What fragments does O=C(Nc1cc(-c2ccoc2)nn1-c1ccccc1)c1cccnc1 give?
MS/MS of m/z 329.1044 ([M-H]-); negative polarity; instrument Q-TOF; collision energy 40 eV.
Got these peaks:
high, over 30%: 78.0350, 250.0628, 329.1049
mid, 5 to 30%: 174.0311, 222.0671, 310.0856
low, up to 5%: 93.0341, 207.0558, 221.0592, 224.0476, 301.1096
CCS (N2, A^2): 180.4
